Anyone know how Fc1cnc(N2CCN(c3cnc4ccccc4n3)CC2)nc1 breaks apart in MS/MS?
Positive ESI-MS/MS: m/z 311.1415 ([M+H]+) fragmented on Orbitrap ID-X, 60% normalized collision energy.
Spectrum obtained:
#ProductMz  RA
98.0397  14
113.0506  16
114.0459  8
115.0299  4
124.0302  4
129.0444  22
131.0601  8
132.0679  6
138.0460  4
140.0616  100
145.0758  41
147.0551  24
152.0617  4
166.0774  6
172.0869  87
198.1026  3
